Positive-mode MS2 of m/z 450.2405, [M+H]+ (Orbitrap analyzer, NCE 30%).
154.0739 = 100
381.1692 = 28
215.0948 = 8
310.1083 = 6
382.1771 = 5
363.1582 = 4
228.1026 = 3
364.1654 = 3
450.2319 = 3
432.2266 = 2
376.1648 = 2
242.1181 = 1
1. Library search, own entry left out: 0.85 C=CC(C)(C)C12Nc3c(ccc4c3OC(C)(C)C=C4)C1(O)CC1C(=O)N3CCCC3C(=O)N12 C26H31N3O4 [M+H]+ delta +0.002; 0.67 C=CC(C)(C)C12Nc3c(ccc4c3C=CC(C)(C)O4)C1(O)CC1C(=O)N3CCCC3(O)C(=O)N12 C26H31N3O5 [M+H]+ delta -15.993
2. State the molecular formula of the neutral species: C26H31N3O4
3. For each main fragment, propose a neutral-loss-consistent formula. 382.1771 C21H24N3O4+; 381.1692 C21H23N3O4+; 364.1654 C21H22N3O3+; 228.1026 C14H14NO2+; 215.0948 C13H13NO2+; 154.0739 C7H10N2O2+
4. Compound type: 1-benzopyrans
5. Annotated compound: Asperversiamide H
6. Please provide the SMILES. C=CC(C)(C)C1(CC2NC(=O)C3CCCN3C2=O)C(=O)Nc2cc3c(cc21)C=CC(C)(C)O3
7. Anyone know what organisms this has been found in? Aspergillus versicolor
